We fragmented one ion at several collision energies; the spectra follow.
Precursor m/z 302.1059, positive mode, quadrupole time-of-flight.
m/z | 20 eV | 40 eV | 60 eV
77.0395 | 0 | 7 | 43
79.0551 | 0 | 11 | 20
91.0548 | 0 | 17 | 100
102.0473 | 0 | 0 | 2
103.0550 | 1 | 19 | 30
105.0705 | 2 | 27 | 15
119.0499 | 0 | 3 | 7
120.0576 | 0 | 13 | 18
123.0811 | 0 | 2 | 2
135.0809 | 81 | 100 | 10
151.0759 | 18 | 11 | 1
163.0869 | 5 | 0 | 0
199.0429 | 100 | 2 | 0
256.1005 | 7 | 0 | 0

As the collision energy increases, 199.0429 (C9H11O3S+) gives way to 91.0548 (C7H7+) as the dominant ion.
Give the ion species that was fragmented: [M+H]+. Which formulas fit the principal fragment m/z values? 199.0429 C9H11O3S+; 135.0809 C9H11O+; 120.0576 C8H8O+; 105.0705 C8H9+; 103.0550 C8H7+; 91.0548 C7H7+; 77.0395 C6H5+. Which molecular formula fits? C13H19NO5S. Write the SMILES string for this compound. COc1cc(C)c(S(=O)(=O)N(C)C(C)C(=O)O)cc1C.
